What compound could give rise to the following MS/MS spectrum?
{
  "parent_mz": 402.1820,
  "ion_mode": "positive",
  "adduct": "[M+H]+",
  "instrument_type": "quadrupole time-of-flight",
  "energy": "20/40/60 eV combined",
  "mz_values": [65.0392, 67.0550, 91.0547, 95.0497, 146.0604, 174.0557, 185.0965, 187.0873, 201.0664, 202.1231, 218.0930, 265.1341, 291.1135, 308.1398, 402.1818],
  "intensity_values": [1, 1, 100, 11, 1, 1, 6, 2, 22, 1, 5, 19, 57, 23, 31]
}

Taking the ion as [M+H]+, the neutral mass is 402.1820 - 1.0073 = 401.1747 Da.
The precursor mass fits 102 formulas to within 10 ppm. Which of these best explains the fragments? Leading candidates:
C17H23N9OS +0.2 ppm, 100%
C24H23N3O3 +1.9 ppm, 100%
C22H28NO4P -2.2 ppm, 100%
C23H28ClNO3 -2.6 ppm, 100%
Tied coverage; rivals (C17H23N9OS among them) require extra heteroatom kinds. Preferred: C24H23N3O3, +1.9 ppm, RDBE 15.
Interpretation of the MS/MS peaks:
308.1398 C18H18N3O2+, loss of C6H6O
291.1135 C18H15N2O2+, loss of C6H9NO
265.1341 C17H17N2O+, loss of C7H7NO2
218.0930 C11H12N3O2+, loss of C13H12O
201.0664 C11H9N2O2+, loss of C13H15NO
95.0497 C6H7O+, loss of C18H17N3O2
91.0547 C7H7+, loss of C17H17N3O3; benzyl/tropylium
Annotation: COc1ccc(-c2nn(Cc3ccccc3)cc2C(=O)NCCc2ccco2)cc1, C24H23N3O3
Closely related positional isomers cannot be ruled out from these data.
